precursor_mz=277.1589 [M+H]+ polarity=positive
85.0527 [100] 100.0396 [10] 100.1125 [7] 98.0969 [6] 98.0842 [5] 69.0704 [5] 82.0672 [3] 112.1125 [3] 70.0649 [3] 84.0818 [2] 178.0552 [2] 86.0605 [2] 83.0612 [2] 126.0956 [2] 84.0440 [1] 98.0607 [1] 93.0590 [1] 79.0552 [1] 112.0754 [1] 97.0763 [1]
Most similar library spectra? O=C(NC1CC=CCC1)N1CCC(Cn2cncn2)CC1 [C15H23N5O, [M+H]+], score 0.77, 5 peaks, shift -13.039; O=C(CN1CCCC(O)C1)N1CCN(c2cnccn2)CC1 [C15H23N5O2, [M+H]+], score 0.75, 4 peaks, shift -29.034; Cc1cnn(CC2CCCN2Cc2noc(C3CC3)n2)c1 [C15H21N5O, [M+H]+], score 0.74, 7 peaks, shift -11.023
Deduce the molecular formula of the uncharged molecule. C12H24N2O3S
Calculated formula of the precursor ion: C12H25N2O3S+
Interpreted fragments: 100.1125 C6H14N+; 98.0969 C6H12N+; 85.0527 C4H7NO+
Unsaturation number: 2
Any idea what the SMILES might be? CCS(=O)(=O)CC(=O)N1CCN(C)CC1C(C)C
Instrument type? Bruker timsTOF Pro 2
CE: 60 eV
CCS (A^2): 159.9
